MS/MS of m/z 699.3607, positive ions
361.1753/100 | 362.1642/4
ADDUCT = [2M+Na]+
FORMULA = C18H22N6O
PRECURSOR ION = C36H44N12NaO2+
FRAGMENTS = 361.1753 C18H22N6NaO+
INSTRUMENT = Bruker timsTOF Pro 2
COLLISION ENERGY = 20 eV
CCS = 255.1
